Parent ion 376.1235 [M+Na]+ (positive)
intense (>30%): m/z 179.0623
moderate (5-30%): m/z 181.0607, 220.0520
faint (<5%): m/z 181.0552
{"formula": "C15H23N5OS2", "fragments": "220.0520 C8H11N3NaOS+, 179.0623 C7H12N2NaS+", "groups": "urea; thiazole", "smiles": "CCC(CC)c1nnc(NC(=O)N(CC)CCc2nccs2)s1", "instrument": "Bruker timsTOF Pro 2", "collision_energy": "20 eV", "ccs": "195.0"}
